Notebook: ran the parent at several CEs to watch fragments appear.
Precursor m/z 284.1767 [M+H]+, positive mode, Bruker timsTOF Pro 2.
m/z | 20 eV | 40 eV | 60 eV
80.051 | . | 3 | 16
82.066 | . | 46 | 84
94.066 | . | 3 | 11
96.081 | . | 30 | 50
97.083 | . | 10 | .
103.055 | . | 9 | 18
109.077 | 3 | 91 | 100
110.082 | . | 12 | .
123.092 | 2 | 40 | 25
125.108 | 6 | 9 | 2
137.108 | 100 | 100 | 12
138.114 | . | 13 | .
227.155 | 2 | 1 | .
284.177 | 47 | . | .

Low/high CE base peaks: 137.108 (C8H13N2+) / 109.077 (C6H9N2+).
Question: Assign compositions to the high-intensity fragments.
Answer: 137.108 C8H13N2+; 123.092 C7H11N2+; 109.077 C6H9N2+; 103.055 C8H7+; 94.066 C6H8N+; 80.051 C5H6N+
Question: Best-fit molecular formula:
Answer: C17H21N3O
Question: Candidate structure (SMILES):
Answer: CCn1nc(C)c(CNC(=O)C2Cc3ccccc32)c1C
Question: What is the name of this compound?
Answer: N-[(1-ethyl-3,5-dimethyl-1H-pyrazol-4-yl)methyl]bicyclo[4.2.0]octa-1,3,5-triene-7-carboxamide
